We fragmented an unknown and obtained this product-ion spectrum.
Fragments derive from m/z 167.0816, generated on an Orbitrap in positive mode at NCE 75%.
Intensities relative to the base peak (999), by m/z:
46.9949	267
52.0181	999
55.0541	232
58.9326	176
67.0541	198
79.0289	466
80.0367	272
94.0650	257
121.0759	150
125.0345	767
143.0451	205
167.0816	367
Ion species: [M+H]+. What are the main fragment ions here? 125.0345 C5H5N2O2+; 80.0367 C4H4N2+; 79.0289 C4H3N2+. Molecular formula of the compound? C8H10N2O2. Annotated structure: O=C(O)c1cn2c(n1)CCCC2. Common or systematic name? 5,6,7,8-tetrahydroimidazo[1,2-a]pyridine-2-carboxylic acid.
